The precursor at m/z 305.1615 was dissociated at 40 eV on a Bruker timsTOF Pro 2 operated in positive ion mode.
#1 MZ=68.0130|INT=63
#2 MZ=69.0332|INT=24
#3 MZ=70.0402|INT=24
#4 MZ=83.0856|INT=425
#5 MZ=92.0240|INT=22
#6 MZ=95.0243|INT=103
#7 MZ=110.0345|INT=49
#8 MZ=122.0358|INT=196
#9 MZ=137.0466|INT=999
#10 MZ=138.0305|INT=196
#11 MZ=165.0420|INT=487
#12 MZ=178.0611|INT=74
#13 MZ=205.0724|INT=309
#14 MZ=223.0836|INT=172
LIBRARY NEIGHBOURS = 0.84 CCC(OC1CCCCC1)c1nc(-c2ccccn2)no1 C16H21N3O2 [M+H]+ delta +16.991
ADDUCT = [M+H]+
FORMULA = C15H20N4O3
FRAGMENTS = 223.0836 C9H11N4O3+, 205.0724 C9H9N4O2+, 165.0420 C6H5N4O2+, 137.0466 C5H5N4O+, 95.0243 C4H3N2O+, 83.0856 C6H11+
RDBE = 8
SMILES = CCC(OC1CCCCC1)c1nc(-c2cc(O)ncn2)no1
NAME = 6-{5-[1-(cyclohexyloxy)propyl]-1,2,4-oxadiazol-3-yl}pyrimidin-4-ol
